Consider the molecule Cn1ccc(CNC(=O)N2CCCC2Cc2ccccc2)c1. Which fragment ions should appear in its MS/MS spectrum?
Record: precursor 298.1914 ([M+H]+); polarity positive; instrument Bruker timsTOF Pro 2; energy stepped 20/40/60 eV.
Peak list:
217.1341   3 (C13H17N2O+) | 188.1075   100 (C12H14NO+) | 170.0968   8 (C12H12N+) | 117.0704   5 (C9H9+) | 94.0656   42 (C6H8N+) | 91.0547   17 (C7H7+) | 70.0651   2 (C4H8N+)
